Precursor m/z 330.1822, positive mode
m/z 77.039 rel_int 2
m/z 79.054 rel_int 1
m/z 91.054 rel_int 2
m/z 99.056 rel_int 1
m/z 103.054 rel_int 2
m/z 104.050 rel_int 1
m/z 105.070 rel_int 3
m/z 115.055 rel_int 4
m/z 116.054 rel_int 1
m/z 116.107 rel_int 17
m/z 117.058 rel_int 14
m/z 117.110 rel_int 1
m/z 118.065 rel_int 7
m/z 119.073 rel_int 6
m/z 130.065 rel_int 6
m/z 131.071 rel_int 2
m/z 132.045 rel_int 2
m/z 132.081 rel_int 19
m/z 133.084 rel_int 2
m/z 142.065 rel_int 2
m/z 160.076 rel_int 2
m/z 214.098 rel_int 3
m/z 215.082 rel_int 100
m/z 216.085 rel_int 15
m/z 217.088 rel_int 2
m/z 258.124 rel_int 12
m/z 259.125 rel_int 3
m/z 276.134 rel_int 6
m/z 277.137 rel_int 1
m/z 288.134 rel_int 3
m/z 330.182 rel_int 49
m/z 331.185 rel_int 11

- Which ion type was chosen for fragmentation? [M+H]+
- What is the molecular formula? C18H23N3O3
- Assign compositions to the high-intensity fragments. 276.134 C14H18N3O3+; 258.124 C14H16N3O2+; 215.082 C12H11N2O2+; 214.098 C12H12N3O+; 116.107 C6H14NO+
- Precursor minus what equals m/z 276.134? C4H6
- Annotated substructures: amide, benzene ring, pyrazole
- Assigned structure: CCc1ccccc1-n1cc(O)c(C(=O)N2CCOCCC2C)n1
- Instrument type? Bruker timsTOF Pro 2
- CE: stepped 20/40/60 eV
- Collision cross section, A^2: 179.1
